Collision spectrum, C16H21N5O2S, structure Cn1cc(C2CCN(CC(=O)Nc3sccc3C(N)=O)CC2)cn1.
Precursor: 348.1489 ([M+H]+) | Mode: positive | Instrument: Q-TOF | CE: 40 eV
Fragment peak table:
{"peaks": [[70.065, 18, "C4H8N+"], [107.061, 7, "C6H7N2+"], [135.092, 100, "C8H11N2+"], [178.134, 86, "C10H16N3+"]]}
